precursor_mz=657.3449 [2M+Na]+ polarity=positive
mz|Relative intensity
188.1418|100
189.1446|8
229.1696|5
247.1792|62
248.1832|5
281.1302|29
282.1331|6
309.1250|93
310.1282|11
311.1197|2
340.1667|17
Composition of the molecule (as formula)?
C14H27N3O3S
Assign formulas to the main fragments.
340.1667 C14H27N3NaO3S+; 247.1792 C13H24N2NaO+; 188.1418 C11H19NNa+
Structure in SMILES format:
C1CCCC(CC2CCCN2C(=O)CNS(=O)(=O)NC)C1
Instrument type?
Bruker timsTOF Pro 2
Collision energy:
60 eV
CCS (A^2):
264.2
